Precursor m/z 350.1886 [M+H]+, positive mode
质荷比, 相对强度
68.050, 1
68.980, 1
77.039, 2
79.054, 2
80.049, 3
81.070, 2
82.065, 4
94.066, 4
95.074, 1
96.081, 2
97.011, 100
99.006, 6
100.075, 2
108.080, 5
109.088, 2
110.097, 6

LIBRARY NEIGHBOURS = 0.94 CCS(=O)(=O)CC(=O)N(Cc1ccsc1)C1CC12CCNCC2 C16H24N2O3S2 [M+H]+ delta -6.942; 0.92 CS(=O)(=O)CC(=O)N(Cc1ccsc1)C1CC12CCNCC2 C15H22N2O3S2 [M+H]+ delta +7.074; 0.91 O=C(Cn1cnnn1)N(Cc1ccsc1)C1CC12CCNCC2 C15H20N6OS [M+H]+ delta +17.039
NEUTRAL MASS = 349.1824
CANDIDATE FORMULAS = C13H27F4N3OS (+0.7 ppm), C18H27N3O2S (-3.1 ppm), C15H28ClF4NO (+5.1 ppm); 38 CHNOPSFCl formulas within 10 ppm
FORMULA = C18H27N3O2S
PRECURSOR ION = C18H28N3O2S+
FRAGMENTS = 110.097 C7H12N+; 108.080 C7H10N+; 97.011 C5H5S+; 94.066 C6H8N+; 82.065 C5H8N+
SMILES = O=C(CN(Cc1ccsc1)C1CC12CCNCC2)N1CCOCC1
NAME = 2-({6-azaspiro[2.5]octan-1-yl}[(thiophen-3-yl)methyl]amino)-1-(morpholin-4-yl)ethan-1-one
INSTRUMENT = Bruker timsTOF Pro 2
COLLISION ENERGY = 60 eV
CCS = 180.8
